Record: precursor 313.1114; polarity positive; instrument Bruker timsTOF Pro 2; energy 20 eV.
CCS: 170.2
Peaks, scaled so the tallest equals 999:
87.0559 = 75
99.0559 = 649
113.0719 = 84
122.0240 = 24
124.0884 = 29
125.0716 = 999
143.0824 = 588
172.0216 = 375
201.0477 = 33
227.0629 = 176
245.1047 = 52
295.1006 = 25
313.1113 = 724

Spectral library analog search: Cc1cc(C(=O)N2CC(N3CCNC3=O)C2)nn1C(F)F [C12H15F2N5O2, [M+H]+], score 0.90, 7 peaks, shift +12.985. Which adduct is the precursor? [M+H]+. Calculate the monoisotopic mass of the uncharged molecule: 312.1034. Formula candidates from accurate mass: C15H18ClFN2O2 (+0.1 ppm), C16H22ClO2P (-1.5 ppm), C13H14F2N4O3 (+2.3 ppm), C14H21N2O2PS (-6.4 ppm), C10H18F2N4O3S (-8.5 ppm); 46 CHNOPSFCl formulas within 10 ppm. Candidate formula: C13H14F2N4O3. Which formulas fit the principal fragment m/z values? 227.0629 C10H9F2N2O2+, 201.0477 C8H7F2N2O2+, 172.0216 C7H4F2NO2+, 113.0719 C5H9N2O+, 99.0559 C4H7N2O+, 87.0559 C3H7N2O+. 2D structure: O=C(c1ccc(OC(F)F)nc1)N1CC(N2CCNC2=O)C1. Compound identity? 1-{1-[6-(difluoromethoxy)pyridine-3-carbonyl]azetidin-3-yl}imidazolidin-2-one.
